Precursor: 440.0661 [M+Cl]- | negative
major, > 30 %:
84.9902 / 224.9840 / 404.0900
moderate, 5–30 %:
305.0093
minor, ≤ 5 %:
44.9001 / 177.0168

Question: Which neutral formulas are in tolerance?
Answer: C16H18F3N3O4S (-0.8 ppm), C11H13F2N9O6 (+2.5 ppm), C13H19F4N3O5S (-3.6 ppm), C19H12FN7O3 (-4.6 ppm), C16H15F4N3O5 (+4.7 ppm); 97 CHNOPSFCl formulas within 5 ppm
Question: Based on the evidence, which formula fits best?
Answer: C16H18F3N3O4S
Question: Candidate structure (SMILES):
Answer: O=S(=O)(Nc1cnn(CC2CCCCO2)c1)c1ccc(OC(F)(F)F)cc1
Question: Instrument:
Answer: Orbitrap ID-X
Question: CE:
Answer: stepped or merged NCE 15/20/60
